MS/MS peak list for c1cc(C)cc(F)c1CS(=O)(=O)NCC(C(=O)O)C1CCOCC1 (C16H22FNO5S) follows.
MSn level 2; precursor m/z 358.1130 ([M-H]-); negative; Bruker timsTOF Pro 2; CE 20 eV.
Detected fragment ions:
strong (>30%): 358.1128 [C16H21FNO5S-] 202.0345 [C8H9FNO2S-] 182.0280 [C8H8NO2S-]
medium (5-30%): 172.0981 [C8H14NO3-] 134.0606 [C8H8NO-]
weak (<5%): 143.0711 [C7H11O3-]
